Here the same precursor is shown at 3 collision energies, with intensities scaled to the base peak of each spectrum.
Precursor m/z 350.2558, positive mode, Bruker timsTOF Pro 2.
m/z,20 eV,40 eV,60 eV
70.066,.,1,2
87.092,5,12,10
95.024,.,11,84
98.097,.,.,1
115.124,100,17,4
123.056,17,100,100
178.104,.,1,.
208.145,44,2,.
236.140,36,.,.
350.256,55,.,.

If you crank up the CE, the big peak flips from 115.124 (C6H15N2+) to 123.056 (C6H7N2O+).
Adduct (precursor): [M+H]+
Which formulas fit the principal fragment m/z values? 236.140 C12H18N3O2+, 208.145 C11H18N3O+, 123.056 C6H7N2O+, 115.124 C6H15N2+, 95.024 C4H3N2O+, 87.092 C4H11N2+
Which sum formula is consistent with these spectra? C18H31N5O2
Top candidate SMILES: CCn1cc(C(=O)NC(CC(C)C)C(=O)N2CCC(N(C)C)C2)cn1
